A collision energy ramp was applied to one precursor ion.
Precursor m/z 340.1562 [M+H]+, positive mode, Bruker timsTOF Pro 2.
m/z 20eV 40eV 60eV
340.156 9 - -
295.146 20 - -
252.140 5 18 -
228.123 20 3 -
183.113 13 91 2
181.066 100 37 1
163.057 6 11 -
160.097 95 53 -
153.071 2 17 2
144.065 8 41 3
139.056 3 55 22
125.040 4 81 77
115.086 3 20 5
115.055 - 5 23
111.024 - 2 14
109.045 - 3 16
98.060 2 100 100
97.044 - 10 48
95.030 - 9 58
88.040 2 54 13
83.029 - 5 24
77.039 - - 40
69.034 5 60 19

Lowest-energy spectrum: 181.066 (C10H10FO2+) on top. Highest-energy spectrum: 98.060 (C5H8NO+) on top.
fragments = 252.140 C14H19FNO2+, 228.123 C11H18NO4+, 181.066 C10H10FO2+, 163.057 C10H8FO+, 160.097 C7H14NO3+, 153.071 C9H10FO+, 144.065 C6H10NO3+, 139.056 C8H8FO+
formula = C17H22FNO5
smiles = O=C(O)CN(C(=O)CCCOc1ccccc1F)C1CCOCC1
